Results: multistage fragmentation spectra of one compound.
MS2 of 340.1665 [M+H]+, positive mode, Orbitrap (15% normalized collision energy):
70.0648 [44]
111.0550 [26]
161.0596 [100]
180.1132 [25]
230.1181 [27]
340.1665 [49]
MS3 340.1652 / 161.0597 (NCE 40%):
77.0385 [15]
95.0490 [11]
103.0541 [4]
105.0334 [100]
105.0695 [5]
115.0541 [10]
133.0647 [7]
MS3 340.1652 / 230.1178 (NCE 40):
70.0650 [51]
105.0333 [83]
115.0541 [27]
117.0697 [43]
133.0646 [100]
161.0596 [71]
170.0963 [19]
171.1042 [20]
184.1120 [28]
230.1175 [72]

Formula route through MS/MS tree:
C19H22N3O3+, minus C9H13N3O gives C10H9O2+
C19H22N3O3+, minus C5H6N2O gives C14H16NO2+
1. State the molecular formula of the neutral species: C19H21N3O3
2. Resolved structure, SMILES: Cc1nccc(OC2CCN(C(=O)CCC(=O)c3ccccc3)C2)n1
